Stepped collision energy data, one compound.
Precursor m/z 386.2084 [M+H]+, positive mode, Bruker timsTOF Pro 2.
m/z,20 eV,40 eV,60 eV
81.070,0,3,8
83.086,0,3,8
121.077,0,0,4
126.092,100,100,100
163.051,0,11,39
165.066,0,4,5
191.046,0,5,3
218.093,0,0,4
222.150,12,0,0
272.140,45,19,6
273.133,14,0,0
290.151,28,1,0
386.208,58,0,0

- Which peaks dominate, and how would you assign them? 290.151 C15H20N3O3+; 272.140 C15H18N3O2+; 222.150 C13H20NO2+; 163.051 C8H7N2O2+; 126.092 C7H12NO+
- Give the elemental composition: C21H27N3O4
- Structural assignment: Cn1c(=O)oc2cc(NC(=O)C3CCC(NC(=O)C4CCCC4)CC3)ccc21
- Identified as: 4-cyclopentaneamido-N-(3-methyl-2-oxo-2,3-dihydro-1,3-benzoxazol-6-yl)cyclohexane-1-carboxamide
